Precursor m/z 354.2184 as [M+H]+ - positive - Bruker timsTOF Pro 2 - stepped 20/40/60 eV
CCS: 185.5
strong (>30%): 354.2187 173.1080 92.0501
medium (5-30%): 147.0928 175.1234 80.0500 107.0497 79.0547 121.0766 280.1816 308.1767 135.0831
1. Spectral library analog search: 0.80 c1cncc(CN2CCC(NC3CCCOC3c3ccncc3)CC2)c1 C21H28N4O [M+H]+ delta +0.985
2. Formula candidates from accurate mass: C21H27N3O2 (+2.3 ppm), C18H31ClF3N (+4.0 ppm), C18H31N3O2S (-7.3 ppm), C18H28F5N (-8.7 ppm), C19H26F3N3 (+9.2 ppm); 31 CHNOPSFCl formulas within 10 ppm
3. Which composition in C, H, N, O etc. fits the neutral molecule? C21H27N3O2
4. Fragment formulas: 175.1234 C11H15N2+; 173.1080 C11H13N2+; 147.0928 C9H11N2+; 92.0501 C6H6N+; 80.0500 C5H6N+
5. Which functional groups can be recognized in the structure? amide, tertiary amine, benzene ring, pyridine, piperidine
6. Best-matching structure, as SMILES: CCOC(C(=O)NC1CCN(Cc2ccncc2)CC1)c1ccccc1
